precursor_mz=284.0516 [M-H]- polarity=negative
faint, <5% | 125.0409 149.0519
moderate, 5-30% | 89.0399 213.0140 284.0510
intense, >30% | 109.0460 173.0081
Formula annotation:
C11H12FN3O3S
Which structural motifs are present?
sulfonamide, benzene ring, aryl fluoride
Molecular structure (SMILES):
CCc1nc(NS(=O)(=O)c2cc(C)cc(F)c2)no1
Instrument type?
Bruker timsTOF Pro 2
Energy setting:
20/40/60 eV combined
Collision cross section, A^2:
162.5
